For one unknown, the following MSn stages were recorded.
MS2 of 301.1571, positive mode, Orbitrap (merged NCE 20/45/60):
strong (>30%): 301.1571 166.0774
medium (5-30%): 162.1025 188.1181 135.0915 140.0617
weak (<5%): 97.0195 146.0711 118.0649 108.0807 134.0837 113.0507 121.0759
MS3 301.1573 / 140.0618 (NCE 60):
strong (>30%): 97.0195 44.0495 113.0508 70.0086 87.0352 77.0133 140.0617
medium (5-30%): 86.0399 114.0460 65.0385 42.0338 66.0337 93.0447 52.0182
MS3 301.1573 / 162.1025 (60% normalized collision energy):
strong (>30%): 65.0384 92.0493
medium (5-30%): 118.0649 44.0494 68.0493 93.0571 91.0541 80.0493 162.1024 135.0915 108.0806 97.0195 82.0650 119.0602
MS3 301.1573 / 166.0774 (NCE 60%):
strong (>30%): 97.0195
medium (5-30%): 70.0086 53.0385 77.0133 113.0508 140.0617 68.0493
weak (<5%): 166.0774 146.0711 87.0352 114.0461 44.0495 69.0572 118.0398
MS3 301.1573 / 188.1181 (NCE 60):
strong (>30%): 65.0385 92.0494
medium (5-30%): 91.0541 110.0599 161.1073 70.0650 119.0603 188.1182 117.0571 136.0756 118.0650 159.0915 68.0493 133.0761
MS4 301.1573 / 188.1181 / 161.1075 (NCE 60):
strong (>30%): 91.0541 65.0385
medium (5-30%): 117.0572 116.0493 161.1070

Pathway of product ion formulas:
C15H18FN6+, minus C9H11N3 gives C6H7FN3+
C15H18FN6+, minus C6H6FN3 gives C9H12N3+
C15H18FN6+, minus C7H9N3 gives C8H9FN3+
C15H18FN6+, minus C4H4FN3 gives C11H14N3+, minus CHN gives C10H13N2+
1. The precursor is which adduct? [M+H]+
2. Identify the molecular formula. C15H17FN6
3. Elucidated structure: Fc1cncnc1N1CCN(c2cc(C3CC3)ncn2)CC1
